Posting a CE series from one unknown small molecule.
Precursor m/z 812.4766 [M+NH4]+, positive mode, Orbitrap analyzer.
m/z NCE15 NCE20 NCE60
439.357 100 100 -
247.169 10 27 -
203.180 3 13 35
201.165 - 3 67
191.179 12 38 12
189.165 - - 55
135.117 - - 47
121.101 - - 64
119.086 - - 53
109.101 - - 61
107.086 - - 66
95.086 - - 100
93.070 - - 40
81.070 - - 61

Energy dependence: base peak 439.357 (C30H47O2+) at low CE -> 95.086 (C7H11+) at high CE.
Question: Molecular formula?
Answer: C42H66O14
Question: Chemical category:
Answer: Prenol lipids
Question: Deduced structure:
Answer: CC1(C)CCC2(C(=O)O)CCC3(C)C(=CCC4C5(C)CCC(OC6OC(C(=O)O)C(O)C(O)C6OC6OC(CO)C(O)C(O)C6O)C(C)(C)C5CCC43C)C2C1
Question: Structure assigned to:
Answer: Zingibroside R1
